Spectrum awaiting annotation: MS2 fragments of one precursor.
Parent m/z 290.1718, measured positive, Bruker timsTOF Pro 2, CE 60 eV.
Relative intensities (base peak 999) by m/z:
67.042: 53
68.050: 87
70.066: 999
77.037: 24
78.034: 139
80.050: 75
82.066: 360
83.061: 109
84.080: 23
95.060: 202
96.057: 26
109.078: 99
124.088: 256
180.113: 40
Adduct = [M+H]+
Neutral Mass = 289.1651
Precursor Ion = C13H20N7O+
Fragments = 124.088 C6H10N3+; 95.060 C5H7N2+; 83.061 C4H7N2+; 82.066 C5H8N+; 70.066 C4H8N+
Diagnostic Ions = 70.066 = pyrrolinium (proline/pyrrolidine immonium)
Formula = C13H19N7O
Rdbe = 8
Groups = tertiary amine, pyrrolidine
Smiles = CCc1nc(C2CCCN2Cc2nnnn2C2CC2)no1
